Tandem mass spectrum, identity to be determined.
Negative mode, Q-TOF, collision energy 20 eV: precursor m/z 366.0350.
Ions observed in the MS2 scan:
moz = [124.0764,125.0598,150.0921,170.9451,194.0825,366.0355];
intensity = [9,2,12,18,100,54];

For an [M-H]- ion, the uncharged species has mass 366.0350 + 1.0073 = 367.0423 Da.
The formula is C16H18BrNO4 (+1.0 ppm, RDBE 8).
Taking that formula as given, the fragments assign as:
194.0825 C10H12NO3-, loss of C6H5BrO
170.9451 C6H4BrO-, loss of C10H13NO3
150.0921 C9H12NO-, loss of C7H5BrO3
124.0764 C7H10NO-, loss of C9H7BrO3
Q: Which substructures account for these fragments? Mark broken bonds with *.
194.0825 *C(CNC(=O)C1CC=CCC1)C(=O)O
170.9451 *Oc1ccc(Br)cc1
150.0921 *C(*)CNC(=O)C1CC=CCC1
124.0764 *NC(=O)C1CC=CCC1
Identified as O=C(NCC(Oc1ccc(Br)cc1)C(=O)O)C1CC=CCC1 (molecular formula C16H18BrNO4).
